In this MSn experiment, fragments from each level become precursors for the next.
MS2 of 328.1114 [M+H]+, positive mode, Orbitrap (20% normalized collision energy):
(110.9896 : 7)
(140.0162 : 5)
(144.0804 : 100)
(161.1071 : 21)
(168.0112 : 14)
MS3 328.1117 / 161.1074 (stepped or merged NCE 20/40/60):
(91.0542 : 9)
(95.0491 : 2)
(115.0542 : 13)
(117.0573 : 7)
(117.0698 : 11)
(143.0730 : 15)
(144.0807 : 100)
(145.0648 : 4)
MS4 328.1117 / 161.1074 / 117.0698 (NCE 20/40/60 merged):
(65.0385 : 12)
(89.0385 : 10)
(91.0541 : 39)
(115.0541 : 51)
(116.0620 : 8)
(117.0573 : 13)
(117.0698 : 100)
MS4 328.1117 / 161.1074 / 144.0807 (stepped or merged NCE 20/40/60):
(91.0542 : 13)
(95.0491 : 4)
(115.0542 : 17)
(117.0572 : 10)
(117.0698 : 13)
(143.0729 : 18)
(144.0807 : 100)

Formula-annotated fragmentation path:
C17H18N3O2S+, minus C7H5NO2S gives C10H13N2+, minus CH4N2 gives C9H9+
C17H18N3O2S+, minus C7H5NO2S gives C10H13N2+, minus H3N gives C10H10N+
Proposed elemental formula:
C17H17N3O2S
Can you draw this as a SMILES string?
O=C(CNC(=O)c1cccs1)NCCc1c[nH]c2ccccc12
